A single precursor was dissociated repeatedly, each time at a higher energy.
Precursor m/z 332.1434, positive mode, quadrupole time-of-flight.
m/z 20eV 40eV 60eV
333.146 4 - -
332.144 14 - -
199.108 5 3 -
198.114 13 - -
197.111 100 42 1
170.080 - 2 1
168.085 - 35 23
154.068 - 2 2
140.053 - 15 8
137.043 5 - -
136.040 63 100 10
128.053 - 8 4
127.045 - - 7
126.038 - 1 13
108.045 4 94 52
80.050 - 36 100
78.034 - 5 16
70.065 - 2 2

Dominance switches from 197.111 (C10H17N2S+) to 80.050 (C5H6N+) across the collision energy range.
Adduct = [M+H]+
Formula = C17H21N3O2S
Smiles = Cc1nc(C2CCCN(C(=O)Cn3ccccc3=O)C2)sc1C
